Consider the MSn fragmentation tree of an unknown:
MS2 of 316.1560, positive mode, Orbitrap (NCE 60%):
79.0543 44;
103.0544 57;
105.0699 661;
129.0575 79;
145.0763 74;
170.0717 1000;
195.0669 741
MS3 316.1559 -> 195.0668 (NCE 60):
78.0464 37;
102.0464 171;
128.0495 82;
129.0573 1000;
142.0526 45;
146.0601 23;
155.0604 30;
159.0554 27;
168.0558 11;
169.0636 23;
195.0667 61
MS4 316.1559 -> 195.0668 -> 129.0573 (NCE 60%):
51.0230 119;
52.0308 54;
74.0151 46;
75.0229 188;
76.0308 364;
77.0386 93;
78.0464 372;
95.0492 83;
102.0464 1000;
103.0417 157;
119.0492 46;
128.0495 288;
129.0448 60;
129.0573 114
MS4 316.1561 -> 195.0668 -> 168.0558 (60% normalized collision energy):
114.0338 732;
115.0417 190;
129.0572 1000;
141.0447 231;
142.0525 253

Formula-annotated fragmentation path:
C19H18N5+ -(C8H11N)-> C11H7N4+ -(C2N3)-> C9H7N+
C19H18N5+ -(C8H11N)-> C11H7N4+ -(CHN)-> C10H6N3+
Adduct	[M+H]+
Formula	C19H17N5
Smiles	c1cccc(C(C)N=C(NC#N)Nc2cccc3ncccc23)c1
